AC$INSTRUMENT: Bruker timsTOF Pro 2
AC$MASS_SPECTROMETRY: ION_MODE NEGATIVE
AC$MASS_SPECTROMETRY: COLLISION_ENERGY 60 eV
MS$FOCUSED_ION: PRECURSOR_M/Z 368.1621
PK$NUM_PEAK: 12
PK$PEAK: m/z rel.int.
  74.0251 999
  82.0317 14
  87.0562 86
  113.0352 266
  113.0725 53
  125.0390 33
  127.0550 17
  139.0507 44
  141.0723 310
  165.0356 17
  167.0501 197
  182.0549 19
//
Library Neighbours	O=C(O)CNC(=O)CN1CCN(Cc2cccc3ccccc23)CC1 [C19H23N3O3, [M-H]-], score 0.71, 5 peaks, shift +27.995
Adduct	[M-H]-
Formula	C20H23N3O4
Fragments	167.0501 C12H7O-; 141.0723 C11H9-; 113.0352 C4H5N2O2-
Name	N-methyl-4-{2-[2-(naphthalen-1-yl)acetamido]acetyl}morpholine-3-carboxamide
Smiles	CNC(=O)C1COCCN1C(=O)CNC(=O)Cc1cccc2ccccc12
